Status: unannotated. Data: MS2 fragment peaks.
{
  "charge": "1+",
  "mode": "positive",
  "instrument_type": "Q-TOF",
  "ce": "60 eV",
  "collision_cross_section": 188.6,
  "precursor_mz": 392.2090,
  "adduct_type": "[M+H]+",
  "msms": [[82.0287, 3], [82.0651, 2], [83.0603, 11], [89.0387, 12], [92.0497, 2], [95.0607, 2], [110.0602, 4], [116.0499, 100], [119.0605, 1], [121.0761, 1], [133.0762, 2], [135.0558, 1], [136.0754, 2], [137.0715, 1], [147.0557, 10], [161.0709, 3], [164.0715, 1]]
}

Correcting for [M+H]+, the parent compound comes out at 392.2090 - 1.0073 = 391.2017 Da.
Of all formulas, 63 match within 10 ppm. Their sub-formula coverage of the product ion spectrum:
C19H26FN5O3 -0.6 ppm, 100%
C20H30N3O3P -1.9 ppm, 100%
C22H25N5O2 +2.3 ppm, 100%
C17H26ClN9 +4.5 ppm, 100%
Tied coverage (C22H25N5O2 / C17H26ClN9). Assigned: C22H25N5O2 | +2.3 ppm | RDBE 13
Product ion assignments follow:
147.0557 C8H7N2O+, loss of C14H19N3O
116.0499 C8H6N+, loss of C14H20N4O2
110.0602 C6H8NO+, loss of C16H18N4O
89.0387 C7H5+, loss of C15H21N5O2
83.0603 C4H7N2+, loss of C18H19N3O2
Possible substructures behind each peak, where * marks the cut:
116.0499 *Cc1cccc(C#N)c1
110.0602 *CCC(=O)N(*)C1CC1
89.0387 *Cc1cccc(*)c1
83.0603 *c1ccnn1C
Note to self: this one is C(c1cccc(C#N)c1)N(C)C(=O)C1CCC(=O)N(C2CC2)C1c1ccnn1C, C22H25N5O2.
